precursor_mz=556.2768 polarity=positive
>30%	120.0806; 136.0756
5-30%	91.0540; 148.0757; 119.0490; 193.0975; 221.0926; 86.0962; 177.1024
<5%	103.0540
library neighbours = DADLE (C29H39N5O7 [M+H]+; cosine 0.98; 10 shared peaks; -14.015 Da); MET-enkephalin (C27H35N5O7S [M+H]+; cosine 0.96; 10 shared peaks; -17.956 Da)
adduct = [M+H]+
candidate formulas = C28H37N5O7 (+0.4 ppm), C26H37ClF3N7O (-0.9 ppm), C21H46Cl2F2N5O3P (+2.1 ppm), C22H46N5O5PS2 (+3.1 ppm), C23H39FN9O2PS (+4.7 ppm); 157 CHNOPSFCl formulas within 5 ppm
formula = C28H37N5O7
class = Organic acids and derivatives > Carboxylic acids and derivatives > Amino acids, peptides, and analogues
np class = Amino acids and Peptides; Small peptides
groups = carboxylic acid, amide, phenol, primary amine, benzene ring
name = Leu-enkephalin
smiles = CC(C)CC(NC(=O)C(Cc1ccccc1)NC(=O)CNC(=O)CNC(=O)C(N)Cc1ccc(O)cc1)C(=O)O
reported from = Mytilus edulis
instrument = Orbitrap ID-X
collision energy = 60% (normalized)
